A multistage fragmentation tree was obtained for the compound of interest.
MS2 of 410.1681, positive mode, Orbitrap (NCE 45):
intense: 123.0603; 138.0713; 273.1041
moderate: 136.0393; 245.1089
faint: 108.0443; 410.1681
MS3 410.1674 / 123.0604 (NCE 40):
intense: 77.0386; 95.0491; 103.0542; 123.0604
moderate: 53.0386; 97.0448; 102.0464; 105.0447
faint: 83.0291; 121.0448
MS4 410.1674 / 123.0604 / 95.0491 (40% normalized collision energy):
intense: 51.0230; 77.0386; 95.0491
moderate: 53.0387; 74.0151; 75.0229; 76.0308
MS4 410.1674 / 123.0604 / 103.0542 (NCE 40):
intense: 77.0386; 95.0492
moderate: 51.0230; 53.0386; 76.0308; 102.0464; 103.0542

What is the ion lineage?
C23H22F2N3O2+, minus C15H14FN3O2 gives C8H8F+, minus FH gives C8H7+
1. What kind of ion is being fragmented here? [M+H]+
2. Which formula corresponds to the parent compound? C23H21F2N3O2
3. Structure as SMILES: Cc1cc(CNC(=O)c2cncc(C(=O)NCc3ccc(F)c(C)c3)c2)ccc1F
